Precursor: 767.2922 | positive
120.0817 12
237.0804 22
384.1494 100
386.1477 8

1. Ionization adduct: [2M+H]+
2. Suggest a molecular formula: C19H21N5O2S
3. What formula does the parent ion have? C38H43N10O4S2+
4. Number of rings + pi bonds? 12
5. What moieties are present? amide, benzene ring, pyrimidine
6. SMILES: CCCc1cc(=O)n2nc(NC(C)C(=O)N3Cc4ccccc4C3)sc2n1
7. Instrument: Bruker timsTOF Pro 2
8. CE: stepped 20/40/60 eV
9. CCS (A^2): 281.6
